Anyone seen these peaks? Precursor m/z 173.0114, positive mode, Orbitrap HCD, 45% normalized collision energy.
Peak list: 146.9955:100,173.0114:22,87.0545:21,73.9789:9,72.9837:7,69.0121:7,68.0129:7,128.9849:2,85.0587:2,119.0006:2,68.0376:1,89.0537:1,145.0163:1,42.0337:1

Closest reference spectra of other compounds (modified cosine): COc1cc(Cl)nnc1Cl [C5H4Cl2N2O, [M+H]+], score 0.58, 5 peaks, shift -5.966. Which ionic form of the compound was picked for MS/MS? [M+H]+. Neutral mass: 172.0040. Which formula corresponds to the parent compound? C6H5ClN2O2. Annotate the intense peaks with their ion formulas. 146.9955 C4H4ClN2O2+. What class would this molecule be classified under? Ethers. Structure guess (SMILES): C1COc2nnc(Cl)cc2O1.
